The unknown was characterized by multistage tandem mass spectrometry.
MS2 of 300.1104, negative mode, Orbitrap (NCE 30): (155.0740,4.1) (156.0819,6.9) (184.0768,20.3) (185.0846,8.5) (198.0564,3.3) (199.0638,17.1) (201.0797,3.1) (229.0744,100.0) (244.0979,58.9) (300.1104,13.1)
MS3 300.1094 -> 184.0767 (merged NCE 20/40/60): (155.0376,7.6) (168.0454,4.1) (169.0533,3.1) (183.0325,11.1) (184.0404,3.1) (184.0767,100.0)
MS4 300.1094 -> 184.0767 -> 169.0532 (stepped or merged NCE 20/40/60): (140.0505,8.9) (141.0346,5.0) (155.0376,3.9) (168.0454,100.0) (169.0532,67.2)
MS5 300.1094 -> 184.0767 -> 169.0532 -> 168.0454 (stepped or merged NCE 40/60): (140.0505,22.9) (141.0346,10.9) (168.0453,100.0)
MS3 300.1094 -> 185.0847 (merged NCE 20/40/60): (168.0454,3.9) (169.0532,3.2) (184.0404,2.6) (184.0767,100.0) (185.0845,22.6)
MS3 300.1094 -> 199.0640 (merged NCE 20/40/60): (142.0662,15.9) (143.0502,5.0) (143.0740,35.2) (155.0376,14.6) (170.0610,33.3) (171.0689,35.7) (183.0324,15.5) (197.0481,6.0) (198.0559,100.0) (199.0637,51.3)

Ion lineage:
C14H14N5O3- -(C2H4N4O2)-> C12H10NO- -(CH3)-> C11H7NO- -(H)-> C11H6NO-
C14H14N5O3- -(C2H3N4O2)-> C12H11NO-
C14H14N5O3- -(C2H5N4O)-> C12H9NO2-
Selected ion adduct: [M-H]-. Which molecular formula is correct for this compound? C14H15N5O3. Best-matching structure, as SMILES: C(=O)(OC)C1=C(C)Nc2nnnn2C1c1cccc(OC)c1.
